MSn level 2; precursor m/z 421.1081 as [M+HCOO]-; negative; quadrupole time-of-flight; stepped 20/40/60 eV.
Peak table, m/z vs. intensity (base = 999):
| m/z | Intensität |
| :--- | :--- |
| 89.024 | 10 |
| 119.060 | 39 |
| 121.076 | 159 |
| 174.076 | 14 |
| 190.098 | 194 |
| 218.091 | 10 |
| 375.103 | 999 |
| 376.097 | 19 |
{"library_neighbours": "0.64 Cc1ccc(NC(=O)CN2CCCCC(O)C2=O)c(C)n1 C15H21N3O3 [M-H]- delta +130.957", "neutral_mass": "376.1102", "candidate_formulas": "C18H18ClFN4O2 (-0.9 ppm), C12H19F3N2O8 (+1.5 ppm), C13H18F2N6O3S (-8.0 ppm); 137 CHNOPSFCl formulas within 10 ppm", "formula": "C18H18ClFN4O2", "fragments": "375.103 C18H17ClFN4O2-; 190.098 C10H12N3O-; 121.076 C7H9N2-; 119.060 C7H7N2-", "smiles": "O=C(NC1CCN(c2ccc(F)c(Cl)c2)C1=O)c1cnn2c1CCCC2"}
